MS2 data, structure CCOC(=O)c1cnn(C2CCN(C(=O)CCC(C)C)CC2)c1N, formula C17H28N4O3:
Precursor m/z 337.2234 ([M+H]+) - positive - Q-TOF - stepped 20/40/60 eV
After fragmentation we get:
  81.0699 , 13 (C6H9+)
  84.0808 , 97 (C5H10N+)
  110.0353 , 21 (C4H4N3O+)
  156.0772 , 14 (C6H10N3O2+)
  182.1546 , 24 (C11H20NO+)
  239.1510 , 30 (C11H19N4O2+)
  291.1822 , 56 (C15H23N4O2+)
  337.2237 , 100 (C17H29N4O3+)
Ion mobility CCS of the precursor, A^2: 183.2
